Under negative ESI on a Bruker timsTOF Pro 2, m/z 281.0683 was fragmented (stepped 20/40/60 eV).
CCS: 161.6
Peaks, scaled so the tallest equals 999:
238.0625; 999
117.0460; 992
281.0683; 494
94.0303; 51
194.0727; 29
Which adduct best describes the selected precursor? [M-H]-. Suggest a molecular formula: C14H10N4O3. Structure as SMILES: O=C(Nc1ccc(-c2nnco2)cc1)c1cccnc1O.
